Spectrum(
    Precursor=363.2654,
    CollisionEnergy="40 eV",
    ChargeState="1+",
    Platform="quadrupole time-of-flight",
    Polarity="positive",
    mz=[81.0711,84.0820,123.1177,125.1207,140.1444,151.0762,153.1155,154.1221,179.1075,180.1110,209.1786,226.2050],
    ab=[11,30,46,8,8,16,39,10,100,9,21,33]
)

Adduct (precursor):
[M+H]+
Exact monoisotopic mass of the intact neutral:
362.2569
Report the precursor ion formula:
C21H35N2O3+
Note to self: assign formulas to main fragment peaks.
179.1075 C11H15O2+; 153.1155 C9H15NO+; 123.1177 C9H15+
Annotate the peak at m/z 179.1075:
C11H15O2+
Going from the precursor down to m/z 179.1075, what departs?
C10H20N2O
Characteristic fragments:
84.0820 = tetrahydropyridinium (piperidine type)
Suggest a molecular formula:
C21H34N2O3
Total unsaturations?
6
What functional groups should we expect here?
amide, secondary amine, benzene ring, piperidine
Structure, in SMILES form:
CCOc1ccc(OC(C)(C)C(=O)NC2CC(C)(C)NC(C)(C)C2)cc1
